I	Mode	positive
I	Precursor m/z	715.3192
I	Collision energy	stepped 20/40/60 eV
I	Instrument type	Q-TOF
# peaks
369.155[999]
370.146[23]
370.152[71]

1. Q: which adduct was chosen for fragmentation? [2M+Na]+
2. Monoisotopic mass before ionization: 346.1641
3. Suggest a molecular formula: C17H22N4O4
